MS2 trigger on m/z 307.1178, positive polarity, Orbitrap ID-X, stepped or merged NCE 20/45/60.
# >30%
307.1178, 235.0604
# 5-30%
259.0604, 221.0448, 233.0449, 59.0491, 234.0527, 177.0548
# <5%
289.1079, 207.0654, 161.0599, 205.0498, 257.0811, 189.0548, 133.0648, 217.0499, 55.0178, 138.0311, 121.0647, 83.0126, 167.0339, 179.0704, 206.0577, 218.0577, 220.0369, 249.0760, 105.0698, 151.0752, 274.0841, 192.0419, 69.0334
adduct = [M+H]+
formula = C16H18O6
precursor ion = C16H19O6+
fragments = 259.0604 C14H11O5+, 235.0604 C12H11O5+, 221.0448 C11H9O5+
np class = Polyketides; Chromanes
name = Cimifugin
smiles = c1c(CO)oc2cc3c(c(OC)c2c1=O)CC(C(C)(C)O)O3
main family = Apiaceae
